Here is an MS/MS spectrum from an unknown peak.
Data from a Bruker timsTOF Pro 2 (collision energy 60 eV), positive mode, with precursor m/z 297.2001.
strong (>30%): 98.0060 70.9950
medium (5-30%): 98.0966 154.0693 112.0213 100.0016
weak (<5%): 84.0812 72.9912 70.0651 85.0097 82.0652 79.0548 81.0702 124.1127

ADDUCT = [M+H]+
FORMULA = C16H28N2OS
SMILES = c1(C(C)(C)C)nc(CN2CCCCC2CC(C)O)cs1
